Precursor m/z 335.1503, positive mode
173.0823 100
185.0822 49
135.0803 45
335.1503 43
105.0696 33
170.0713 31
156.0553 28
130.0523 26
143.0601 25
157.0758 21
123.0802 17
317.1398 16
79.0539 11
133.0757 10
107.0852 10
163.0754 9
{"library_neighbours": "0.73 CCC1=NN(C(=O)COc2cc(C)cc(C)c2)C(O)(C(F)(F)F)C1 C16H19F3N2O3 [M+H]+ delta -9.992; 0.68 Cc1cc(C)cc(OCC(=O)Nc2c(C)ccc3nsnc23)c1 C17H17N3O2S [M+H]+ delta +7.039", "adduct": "[M+H]+", "neutral_mass": "334.1430", "formula": "C19H18N4O2", "fragments": "185.0822 C10H9N4+, 173.0823 C9H9N4+, 157.0758 C10H9N2+, 156.0553 C9H6N3+, 143.0601 C9H7N2+, 135.0803 C9H11O+, 130.0523 C8H6N2+, 105.0696 C8H9+", "rdbe": "13", "smiles": "Cc1cc(C)cc(OCC(=O)NN=Cc2cnc3ccccc3n2)c1", "name": "2-(3,5-dimethylphenoxy)-N'-(2-quinoxalinylmethylene)acetohydrazide", "instrument": "Orbitrap ID-X", "collision_energy": "NCE 20/30/60 merged"}
